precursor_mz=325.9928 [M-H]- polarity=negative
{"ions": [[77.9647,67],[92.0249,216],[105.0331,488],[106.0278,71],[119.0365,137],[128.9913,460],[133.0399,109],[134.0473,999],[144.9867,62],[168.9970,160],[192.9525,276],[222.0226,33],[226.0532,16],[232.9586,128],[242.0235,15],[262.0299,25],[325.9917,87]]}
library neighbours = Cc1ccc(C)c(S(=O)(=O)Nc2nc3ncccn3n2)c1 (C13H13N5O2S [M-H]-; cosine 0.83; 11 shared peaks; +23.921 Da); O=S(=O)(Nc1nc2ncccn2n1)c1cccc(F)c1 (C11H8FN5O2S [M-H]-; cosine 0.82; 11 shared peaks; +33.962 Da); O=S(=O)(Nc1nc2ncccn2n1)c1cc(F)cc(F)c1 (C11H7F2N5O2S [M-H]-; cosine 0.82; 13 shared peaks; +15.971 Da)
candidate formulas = C11H7ClFN5O2S (+2.4 ppm), C13H4F3NO6 (+3.1 ppm), C7H6F5NO8 (-3.9 ppm), C9H11Cl2N3O6 (-7.4 ppm); 86 CHNOPSFCl formulas within 10 ppm
formula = C11H7ClFN5O2S
precursor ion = C11H6ClFN5O2S-
fragments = 134.0473 C5H4N5-, 128.9913 C6H3ClF-, 119.0365 C5H3N4-
name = 2-chloro-5-fluoro-N-{[1,2,4]triazolo[1,5-a]pyrimidin-2-yl}benzene-1-sulfonamide
smiles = O=S(=O)(Nc1nc2ncccn2n1)c1cc(F)ccc1Cl
instrument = Bruker timsTOF Pro 2
collision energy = 40 eV
